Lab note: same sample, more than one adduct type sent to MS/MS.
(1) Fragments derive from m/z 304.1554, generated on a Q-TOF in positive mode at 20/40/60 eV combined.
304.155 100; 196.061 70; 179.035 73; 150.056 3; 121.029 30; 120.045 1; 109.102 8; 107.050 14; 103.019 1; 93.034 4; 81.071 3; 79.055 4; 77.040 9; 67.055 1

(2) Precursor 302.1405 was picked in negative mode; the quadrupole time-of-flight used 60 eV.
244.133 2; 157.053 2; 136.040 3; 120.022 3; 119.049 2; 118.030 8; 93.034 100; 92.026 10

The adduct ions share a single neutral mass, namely 303.1481 from 304.1554 as [M+H]+, 303.1478 from 302.1405 as [M-H]-.
Formula	C17H21NO4
Fragments	from the [M-H]- precursor, 120.022 C7H4O2-; 118.030 C7H4NO-; 93.034 C6H5O-; 92.026 C6H4O-
Smiles	C(Oc1ccc(C(=O)NC2CCC=CCCC2)cc1)C(=O)O
